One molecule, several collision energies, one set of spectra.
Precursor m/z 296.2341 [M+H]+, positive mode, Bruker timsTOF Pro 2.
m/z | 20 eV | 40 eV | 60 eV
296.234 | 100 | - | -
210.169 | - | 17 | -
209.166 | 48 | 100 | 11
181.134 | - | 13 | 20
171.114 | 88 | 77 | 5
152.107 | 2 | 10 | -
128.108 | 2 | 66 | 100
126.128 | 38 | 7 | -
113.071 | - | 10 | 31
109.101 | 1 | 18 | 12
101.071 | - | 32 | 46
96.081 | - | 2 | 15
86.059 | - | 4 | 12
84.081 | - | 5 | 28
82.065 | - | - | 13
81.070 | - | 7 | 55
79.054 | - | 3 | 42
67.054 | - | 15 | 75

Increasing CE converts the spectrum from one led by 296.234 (C16H30N3O2+) to one led by 128.108 (C7H14NO+).
Q: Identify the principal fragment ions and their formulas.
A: 209.166 C12H21N2O+; 181.134 C10H17N2O+; 171.114 C8H15N2O2+; 152.107 C9H14NO+; 128.108 C7H14NO+; 126.128 C8H16N+; 113.071 C5H9N2O+; 109.101 C8H13+
Q: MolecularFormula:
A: C16H29N3O2
Q: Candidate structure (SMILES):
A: CC(CN1CCOCC1)NC(=O)N1CCCC1C1CCC1
